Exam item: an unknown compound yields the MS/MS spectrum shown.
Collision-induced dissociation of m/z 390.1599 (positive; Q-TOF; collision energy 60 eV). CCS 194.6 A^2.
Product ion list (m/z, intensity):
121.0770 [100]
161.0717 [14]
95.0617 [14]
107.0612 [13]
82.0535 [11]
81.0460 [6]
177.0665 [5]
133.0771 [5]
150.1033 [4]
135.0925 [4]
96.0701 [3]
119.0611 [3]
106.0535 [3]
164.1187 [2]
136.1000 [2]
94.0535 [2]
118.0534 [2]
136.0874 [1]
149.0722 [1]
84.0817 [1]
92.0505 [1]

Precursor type [M+H]+; M(neutral) = 390.1599 - 1.0073 = 389.1526 Da.
Of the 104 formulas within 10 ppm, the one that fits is C18H23N5O3S (+1.2 ppm, RDBE 10).
Main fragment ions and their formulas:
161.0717 C9H9N2O+, loss of C9H15N3O2S
150.1033 C8H12N3+, loss of C10H12N2O3S
135.0925 C8H11N2+, loss of C10H13N3O3S
133.0771 C8H9N2+, loss of C10H15N3O3S
121.0770 C7H9N2+, loss of C11H15N3O3S
107.0612 C6H7N2+, loss of C12H17N3O3S
95.0617 C5H7N2+, loss of C13H17N3O3S
82.0535 C4H6N2+, loss of C14H18N3O3S
81.0460 C4H5N2+, loss of C14H19N3O3S
The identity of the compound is CN(CC1CCc2nccn2C1)S(=O)(=O)c1ccc2c(c1)n(C)c(=O)n2C, formula C18H23N5O3S.
